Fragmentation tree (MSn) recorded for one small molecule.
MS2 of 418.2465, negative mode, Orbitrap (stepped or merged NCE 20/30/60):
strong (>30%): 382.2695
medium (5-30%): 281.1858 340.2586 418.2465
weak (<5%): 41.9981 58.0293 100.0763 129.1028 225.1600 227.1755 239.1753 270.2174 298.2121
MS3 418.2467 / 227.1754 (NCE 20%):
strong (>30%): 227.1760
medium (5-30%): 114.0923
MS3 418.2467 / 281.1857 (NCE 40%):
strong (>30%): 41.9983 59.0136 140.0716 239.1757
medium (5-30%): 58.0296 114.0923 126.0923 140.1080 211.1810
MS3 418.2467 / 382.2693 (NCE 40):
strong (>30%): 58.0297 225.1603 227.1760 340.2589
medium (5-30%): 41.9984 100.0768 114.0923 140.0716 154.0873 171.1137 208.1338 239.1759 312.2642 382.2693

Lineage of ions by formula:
C20H37ClN3O4-, minus C8H14ClNO2 gives C12H23N2O2-
C20H37ClN3O4-, minus C5H12ClNO gives C15H25N2O3-
C20H37ClN3O4-, minus ClH gives C20H36N3O4-
Adduct: [M+Cl]-
Formula: C20H37N3O4
Smiles: CCCCC(C=O)NC(=O)C(CC(C)C)NC(=O)C(CC(C)C)NC(C)=O
Name: Calpain inhibitor I
